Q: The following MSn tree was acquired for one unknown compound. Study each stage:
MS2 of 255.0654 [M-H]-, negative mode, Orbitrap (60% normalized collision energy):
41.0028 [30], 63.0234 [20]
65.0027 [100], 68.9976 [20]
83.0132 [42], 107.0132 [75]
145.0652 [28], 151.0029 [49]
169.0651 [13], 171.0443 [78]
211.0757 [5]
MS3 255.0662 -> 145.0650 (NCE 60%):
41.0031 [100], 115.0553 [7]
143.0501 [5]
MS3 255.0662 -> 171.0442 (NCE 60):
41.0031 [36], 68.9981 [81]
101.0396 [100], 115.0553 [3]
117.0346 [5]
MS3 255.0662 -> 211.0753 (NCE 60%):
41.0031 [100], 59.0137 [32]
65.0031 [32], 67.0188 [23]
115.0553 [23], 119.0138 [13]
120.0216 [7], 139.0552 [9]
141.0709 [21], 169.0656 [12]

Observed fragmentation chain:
C15H11O4- -(CO2)-> C14H11O2-
formula	C15H12O4
smiles	O=C(C=Cc1ccccc1)c1c(O)cc(O)cc1O
name	Pinocembrin chalcone
